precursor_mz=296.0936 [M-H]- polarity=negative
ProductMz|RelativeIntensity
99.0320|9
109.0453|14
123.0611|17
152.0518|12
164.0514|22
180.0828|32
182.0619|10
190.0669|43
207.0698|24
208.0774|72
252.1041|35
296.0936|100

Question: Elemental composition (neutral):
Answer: C14H16FNO5
Question: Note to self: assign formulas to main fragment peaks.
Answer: 252.1041 C13H15FNO3-, 208.0774 C11H11FNO2-, 190.0669 C11H9FNO-, 180.0828 C10H11FNO-, 164.0514 C9H7FNO-
Question: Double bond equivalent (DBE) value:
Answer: 7
Question: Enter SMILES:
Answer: O=C(O)CN(Cc1ccc(F)cc1)C(=O)C1COCCO1
Question: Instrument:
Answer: Bruker timsTOF Pro 2
Question: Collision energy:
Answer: 20 eV
Question: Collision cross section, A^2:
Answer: 182.4
